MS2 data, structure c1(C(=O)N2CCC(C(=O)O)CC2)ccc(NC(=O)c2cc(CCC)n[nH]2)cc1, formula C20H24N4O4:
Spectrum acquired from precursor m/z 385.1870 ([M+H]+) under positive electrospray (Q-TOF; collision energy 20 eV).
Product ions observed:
| Ion m/z | Abund |
| --- | --- |
| 120.0451 | 4 |
| 137.0718 | 6 |
| 249.1241 | 22 |
| 256.1086 | 100 |
| 385.1879 | 78 |
